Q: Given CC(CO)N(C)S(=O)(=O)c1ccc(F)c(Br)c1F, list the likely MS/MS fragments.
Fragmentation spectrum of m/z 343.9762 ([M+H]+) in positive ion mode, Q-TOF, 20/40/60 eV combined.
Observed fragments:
```
[112.012:36] <C6H2F2+>
[178.930:11]
[190.931:50] <C6H2BrF2+>
[206.926:29]
[218.937:26]
[254.893:100] <C6H2BrF2O2S+>
[285.936:89] <C7H7BrF2NO2S+>
[287.927:2]
[325.965:7] <C10H11BrF2NO2S+>
```
CCS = 155.2
